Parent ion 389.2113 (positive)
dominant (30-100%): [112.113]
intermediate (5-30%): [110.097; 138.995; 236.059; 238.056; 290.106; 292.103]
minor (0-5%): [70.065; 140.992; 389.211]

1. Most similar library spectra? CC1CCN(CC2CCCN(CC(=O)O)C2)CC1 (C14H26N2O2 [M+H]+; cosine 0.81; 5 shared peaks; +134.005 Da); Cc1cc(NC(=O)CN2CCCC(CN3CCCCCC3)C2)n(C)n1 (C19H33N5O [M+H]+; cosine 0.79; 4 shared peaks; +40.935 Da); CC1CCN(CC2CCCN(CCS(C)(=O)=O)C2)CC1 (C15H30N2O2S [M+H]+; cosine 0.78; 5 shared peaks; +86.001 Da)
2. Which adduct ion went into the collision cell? [M+H]+
3. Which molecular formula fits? C21H29ClN4O
4. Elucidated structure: CC1CCN(CC2CCCN(Cc3noc(-c4cccc(Cl)c4)n3)C2)CC1
5. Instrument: Bruker timsTOF Pro 2
6. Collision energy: 40 eV
7. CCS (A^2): 194.4
